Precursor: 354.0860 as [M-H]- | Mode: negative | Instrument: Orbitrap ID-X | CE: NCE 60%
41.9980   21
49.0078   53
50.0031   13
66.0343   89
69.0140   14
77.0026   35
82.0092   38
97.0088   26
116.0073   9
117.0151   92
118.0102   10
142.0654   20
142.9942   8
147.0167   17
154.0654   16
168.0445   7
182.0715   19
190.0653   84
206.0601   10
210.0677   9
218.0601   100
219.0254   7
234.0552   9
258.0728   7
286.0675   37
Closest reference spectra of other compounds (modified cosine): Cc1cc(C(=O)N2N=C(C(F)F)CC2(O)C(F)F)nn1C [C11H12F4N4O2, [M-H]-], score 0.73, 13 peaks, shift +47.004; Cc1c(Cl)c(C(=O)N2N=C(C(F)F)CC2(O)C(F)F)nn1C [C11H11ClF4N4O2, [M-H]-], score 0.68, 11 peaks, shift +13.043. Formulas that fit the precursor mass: C14H24ClFNO2PS (-1.5 ppm), C16H13F4N3O2 (-3.1 ppm), C11H19FN3O7P (-3.3 ppm); 50 CHNOPSFCl formulas within 5 ppm. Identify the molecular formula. C16H13F4N3O2. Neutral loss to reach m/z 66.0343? C12H8F4N2O2. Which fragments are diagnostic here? 41.9980 = cyanate. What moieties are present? amide; alcohol; benzene ring. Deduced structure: c1(-n2cccc2)ccccc1C(=O)N1N=C(C(F)F)CC1(O)C(F)F.
